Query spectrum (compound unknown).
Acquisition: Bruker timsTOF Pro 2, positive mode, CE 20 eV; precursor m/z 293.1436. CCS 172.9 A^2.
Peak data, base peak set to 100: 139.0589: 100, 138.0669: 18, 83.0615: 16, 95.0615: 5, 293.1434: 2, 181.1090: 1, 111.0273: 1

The [M+H]+ assignment implies a neutral mass of 293.1436 - 1.0073 = 292.1363 Da.
Elemental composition C14H20N4OS (+1.9 ppm, RDBE 7), picked from 24 formulas within 10 ppm.
Main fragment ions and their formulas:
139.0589 C8H11S+, loss of C6H10N4O
138.0669 C6H8N3O+, loss of C8H13NS
95.0615 C5H7N2+, loss of C9H14N2OS
83.0615 C4H7N2+, loss of C10H14N2OS
Solution: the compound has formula C14H20N4OS and SMILES Cc1cc(C(C)NC(=O)NCc2c[nH]nc2C)c(C)s1.
